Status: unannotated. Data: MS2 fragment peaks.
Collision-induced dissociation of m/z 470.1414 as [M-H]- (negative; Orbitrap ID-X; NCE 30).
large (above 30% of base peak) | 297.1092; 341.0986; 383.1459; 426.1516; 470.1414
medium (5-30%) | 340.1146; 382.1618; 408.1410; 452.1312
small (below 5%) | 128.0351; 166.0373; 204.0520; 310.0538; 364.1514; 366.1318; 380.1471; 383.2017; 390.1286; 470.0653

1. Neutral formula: C20H21N7O7
2. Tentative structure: Nc1nc(=O)c2c([nH]1)NCC1CN(c3ccc(C(=O)NC(CCC(=O)O)C(=O)O)cc3)C(=O)N21
